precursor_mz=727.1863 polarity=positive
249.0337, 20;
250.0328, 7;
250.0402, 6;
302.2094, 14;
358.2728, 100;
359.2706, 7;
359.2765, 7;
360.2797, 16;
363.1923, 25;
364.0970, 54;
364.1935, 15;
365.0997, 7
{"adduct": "[2M+H]+", "neutral_mass": "363.0889", "formula": "C16H17N3O5S", "smiles": "CS(=O)(=O)c1ccccc1-n1cc(C(=O)N2CCCC2C(=O)O)cn1", "instrument": "Bruker timsTOF Pro 2", "collision_energy": "20/40/60 eV combined", "ccs": "261.1"}
